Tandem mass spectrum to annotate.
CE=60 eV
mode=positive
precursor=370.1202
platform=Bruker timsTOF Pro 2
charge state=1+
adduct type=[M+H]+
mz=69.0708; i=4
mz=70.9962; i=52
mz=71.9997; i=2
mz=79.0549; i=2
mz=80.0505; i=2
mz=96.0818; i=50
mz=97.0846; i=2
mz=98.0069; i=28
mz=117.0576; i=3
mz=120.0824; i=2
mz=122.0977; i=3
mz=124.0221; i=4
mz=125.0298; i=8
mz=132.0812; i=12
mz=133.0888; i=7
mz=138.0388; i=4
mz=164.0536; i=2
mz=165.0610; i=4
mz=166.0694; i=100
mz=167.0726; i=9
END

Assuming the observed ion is [M+H]+, M is 370.1202 - 1.0073 = 369.1129 Da.
Of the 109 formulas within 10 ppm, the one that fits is C17H18F3N3OS (+1.8 ppm, RDBE 9).
Formulas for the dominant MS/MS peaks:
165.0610 C9H11NS+, loss of C8H8F3N2O
125.0298 C6H7NS+, loss of C11H12F3N2O
124.0221 C6H6NS+, loss of C11H13F3N2O
69.0708 C5H9+, loss of C12H10F3N3OS
Structural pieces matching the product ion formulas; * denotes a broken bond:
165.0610 *Cc1csc(C2CCCC2)n1
69.0708 *C1CCCC1
Structure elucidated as O=c1c(C(F)(F)F)cc(C2CC2)nn1Cc1csc(C2CCCC2)n1; its formula is C17H18F3N3OS.
